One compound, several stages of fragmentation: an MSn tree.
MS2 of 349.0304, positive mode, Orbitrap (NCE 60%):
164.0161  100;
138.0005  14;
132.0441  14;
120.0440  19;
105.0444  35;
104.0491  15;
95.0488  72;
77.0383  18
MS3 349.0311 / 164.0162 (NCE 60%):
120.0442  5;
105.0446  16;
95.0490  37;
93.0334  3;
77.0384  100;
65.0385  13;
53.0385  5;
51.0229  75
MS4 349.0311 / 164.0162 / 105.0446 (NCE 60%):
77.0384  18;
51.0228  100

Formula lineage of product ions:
C15H13N2O4S2+, minus C7H7NO3S gives C8H6NOS+
{"adduct": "[M+H]+", "formula": "C15H12N2O4S2", "smiles": "COC(=O)c1sccc1NC(=O)CSc1nc2ccccc2o1"}
